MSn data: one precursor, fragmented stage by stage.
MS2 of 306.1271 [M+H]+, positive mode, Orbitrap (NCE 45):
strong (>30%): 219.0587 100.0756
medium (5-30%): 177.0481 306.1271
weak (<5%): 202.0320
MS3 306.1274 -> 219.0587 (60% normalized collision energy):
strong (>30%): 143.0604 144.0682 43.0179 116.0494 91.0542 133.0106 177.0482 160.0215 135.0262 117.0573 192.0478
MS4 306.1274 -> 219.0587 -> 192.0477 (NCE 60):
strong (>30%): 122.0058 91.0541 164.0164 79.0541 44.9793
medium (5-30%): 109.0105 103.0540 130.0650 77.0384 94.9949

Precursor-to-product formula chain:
C15H20N3O2S+ -(C4H9NO)-> C11H11N2OS+ -(CHN)-> C10H10NOS+
Formula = C15H19N3O2S
Smiles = O=c1[nH]c(CN2CCOCC2)nc2sc3c(c12)CCCC3
